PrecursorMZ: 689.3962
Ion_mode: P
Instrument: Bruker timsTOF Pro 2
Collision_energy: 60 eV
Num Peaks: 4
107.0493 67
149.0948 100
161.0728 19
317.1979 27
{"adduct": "[2M+H]+", "formula": "C17H24N6O2", "precursor_ion": "C34H49N12O4+", "fragments": "149.0948 C10H13O+, 107.0493 C7H7O+", "smiles": "CC(C)Oc1cccc(CN2CCN(C(=O)Cn3cnnn3)CC2)c1"}
